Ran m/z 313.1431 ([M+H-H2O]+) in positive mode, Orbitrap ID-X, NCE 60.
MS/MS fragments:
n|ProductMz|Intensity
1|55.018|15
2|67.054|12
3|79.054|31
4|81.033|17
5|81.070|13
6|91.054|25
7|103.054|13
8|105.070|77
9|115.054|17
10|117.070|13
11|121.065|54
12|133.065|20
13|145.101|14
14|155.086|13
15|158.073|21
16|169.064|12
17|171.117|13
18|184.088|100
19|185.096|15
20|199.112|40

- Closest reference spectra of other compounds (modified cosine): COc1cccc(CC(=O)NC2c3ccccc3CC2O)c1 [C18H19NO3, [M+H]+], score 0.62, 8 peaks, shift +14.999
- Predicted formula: C19H22O5
- PRECURSOR_FORMULA: C19H21O4+
- Structural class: Lipids and lipid-like molecules > Prenol lipids > Terpene lactones
- NP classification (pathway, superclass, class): Terpenoids / Diterpenoids
- What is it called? 5'-(furan-3-yl)-4a-hydroxy-4,7-dimethylspiro[5,6,7,8a-tetrahydro-1H-naphthalene-8,3'-oxolane]-2,2'-dione
- Structure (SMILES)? CC1=CC(=O)CC2C1(O)CCC(C)C21CC(c2ccoc2)OC1=O
- Source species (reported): Croton schiedeanus
